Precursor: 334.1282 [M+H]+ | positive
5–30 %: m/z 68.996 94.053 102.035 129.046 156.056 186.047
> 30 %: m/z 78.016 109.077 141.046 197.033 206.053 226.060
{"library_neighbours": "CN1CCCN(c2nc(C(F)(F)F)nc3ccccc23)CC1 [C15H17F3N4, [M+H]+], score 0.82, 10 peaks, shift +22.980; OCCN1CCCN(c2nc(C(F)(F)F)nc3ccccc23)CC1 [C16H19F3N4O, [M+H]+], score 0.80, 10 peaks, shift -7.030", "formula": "C16H14F3N5", "fragments": "206.053 C10H6F2N3+; 197.033 C9H4F3N2+; 109.077 C6H9N2+", "rdbe": "11", "groups": "benzene ring, imidazole, pyrimidine, trifluoromethyl", "smiles": "Cn1cnc2c1CCN(c1nc(C(F)(F)F)nc3ccccc13)C2", "instrument": "Bruker timsTOF Pro 2", "collision_energy": "60 eV", "ccs": "170.9"}
